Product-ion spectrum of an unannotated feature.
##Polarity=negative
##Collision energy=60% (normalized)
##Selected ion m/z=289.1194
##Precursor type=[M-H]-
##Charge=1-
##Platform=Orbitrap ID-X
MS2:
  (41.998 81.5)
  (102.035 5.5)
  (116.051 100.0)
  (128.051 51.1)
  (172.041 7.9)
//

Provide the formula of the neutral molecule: C15H18N2O4
SMILES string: CC(C)(C)OC(=O)NC(Cc1ccccc1C#N)C(=O)O
